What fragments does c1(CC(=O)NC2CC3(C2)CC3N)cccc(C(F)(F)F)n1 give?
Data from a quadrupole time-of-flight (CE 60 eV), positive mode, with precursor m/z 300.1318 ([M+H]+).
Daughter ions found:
77.039:8 79.055:4 80.050:13 81.057:11 83.030:5 84.082:6 91.042:2 94.065:3 96.081:10 100.019:4 110.041:40 113.021:17 120.025:8 133.027:27 140.032:55 148.031:2 160.038:100 168.026:3 178.048:4
CCS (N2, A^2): 165.2
